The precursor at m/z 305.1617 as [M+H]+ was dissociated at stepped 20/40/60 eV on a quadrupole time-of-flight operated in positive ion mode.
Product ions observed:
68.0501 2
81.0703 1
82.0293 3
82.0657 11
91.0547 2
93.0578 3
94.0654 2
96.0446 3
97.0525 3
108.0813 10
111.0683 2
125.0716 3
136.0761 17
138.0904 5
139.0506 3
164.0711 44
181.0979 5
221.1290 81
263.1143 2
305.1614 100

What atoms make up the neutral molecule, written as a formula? C15H20N4O3. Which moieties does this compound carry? amide. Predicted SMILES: Cc1noc(C(C)(C)NC(=O)c2oc(CC3CC3)nc2C)n1. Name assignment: 2-(cyclopropylmethyl)-4-methyl-N-[2-(3-methyl-1,2,4-oxadiazol-5-yl)propan-2-yl]-1,3-oxazole-5-carboxamide.
